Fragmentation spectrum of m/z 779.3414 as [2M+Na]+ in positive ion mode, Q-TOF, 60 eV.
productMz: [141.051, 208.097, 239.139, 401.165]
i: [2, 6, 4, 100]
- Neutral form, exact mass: 378.1755
- Identify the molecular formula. C20H24F2N2O3
- MS2 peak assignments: 239.139 C12H19N2O3+; 208.097 C11H14NO3+
- What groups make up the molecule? amide; imide; benzene ring; aryl fluoride
- Structure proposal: CC(c1ccc(F)c(F)c1)N(C)C(=O)CCN1C(=O)C2CCCCC2C1=O
